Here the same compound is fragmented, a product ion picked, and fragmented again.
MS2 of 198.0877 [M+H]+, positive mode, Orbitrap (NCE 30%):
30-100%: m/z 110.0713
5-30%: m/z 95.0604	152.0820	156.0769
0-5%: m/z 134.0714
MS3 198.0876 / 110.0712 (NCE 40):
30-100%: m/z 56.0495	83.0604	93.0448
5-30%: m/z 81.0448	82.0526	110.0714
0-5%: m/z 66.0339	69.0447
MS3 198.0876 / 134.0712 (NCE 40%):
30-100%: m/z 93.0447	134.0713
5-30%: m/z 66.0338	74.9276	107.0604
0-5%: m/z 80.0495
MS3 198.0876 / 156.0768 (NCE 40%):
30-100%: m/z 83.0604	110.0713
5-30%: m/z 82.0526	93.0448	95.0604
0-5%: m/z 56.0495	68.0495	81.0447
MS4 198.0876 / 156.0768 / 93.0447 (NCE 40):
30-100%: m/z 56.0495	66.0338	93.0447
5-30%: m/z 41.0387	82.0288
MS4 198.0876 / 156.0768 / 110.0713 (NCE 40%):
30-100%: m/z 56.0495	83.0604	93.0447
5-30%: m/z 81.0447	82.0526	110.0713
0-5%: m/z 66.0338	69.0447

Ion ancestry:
C8H12N3O3+, minus C3H4O3 gives C5H8N3+
C8H12N3O3+, minus CH4O3 gives C7H8N3+
C8H12N3O3+, minus C2H2O gives C6H10N3O2+, minus CH5NO2 gives C5H5N2+
C8H12N3O3+, minus C2H2O gives C6H10N3O2+, minus CH2O2 gives C5H8N3+
1. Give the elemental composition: C8H11N3O3
2. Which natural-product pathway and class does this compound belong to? Amino acids and Peptides / Small peptides
3. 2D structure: CC(=O)NC(Cc1cnc[nH]1)C(=O)O
4. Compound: N-Acetyl-L-histidine
